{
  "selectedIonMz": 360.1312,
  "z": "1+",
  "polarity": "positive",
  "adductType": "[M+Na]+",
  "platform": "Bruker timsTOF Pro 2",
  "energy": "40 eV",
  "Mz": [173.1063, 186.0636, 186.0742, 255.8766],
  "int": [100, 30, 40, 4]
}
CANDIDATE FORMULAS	C19H19N3O3 (-2.0 ppm), C13H24ClF4NO2 (-3.5 ppm), C12H19N9OS (-4.0 ppm), C12H24N3O6P (+5.1 ppm); 50 CHNOPSFCl formulas within 10 ppm
FORMULA	C19H19N3O3
PRECURSOR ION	C19H19N3NaO3+
SMILES	Cc1ccc2c(c1)nc(CCNC(=O)c1ccc(C(=O)O)cc1)n2C
NAME	4-{[2-(1,5-dimethyl-1H-1,3-benzodiazol-2-yl)ethyl]carbamoyl}benzoic acid
